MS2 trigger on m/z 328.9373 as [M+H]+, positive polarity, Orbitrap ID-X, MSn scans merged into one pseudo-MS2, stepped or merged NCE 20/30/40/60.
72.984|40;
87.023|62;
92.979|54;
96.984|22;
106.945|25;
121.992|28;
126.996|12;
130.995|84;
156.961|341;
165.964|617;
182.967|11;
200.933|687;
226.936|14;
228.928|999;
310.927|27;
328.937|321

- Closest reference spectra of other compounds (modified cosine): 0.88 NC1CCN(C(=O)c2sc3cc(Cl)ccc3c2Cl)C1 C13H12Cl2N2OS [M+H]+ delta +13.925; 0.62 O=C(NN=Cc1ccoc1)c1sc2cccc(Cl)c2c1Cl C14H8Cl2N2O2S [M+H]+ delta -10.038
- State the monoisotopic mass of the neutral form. 327.9299
- What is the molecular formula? C12H6Cl2N2OS2
- Label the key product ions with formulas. 228.928 C9H3Cl2OS+, 200.933 C8H3Cl2S+, 165.964 C8H3ClS+, 130.995 C8H3S+
- Give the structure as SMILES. O=C(Nc1nccs1)c1sc2cc(Cl)ccc2c1Cl
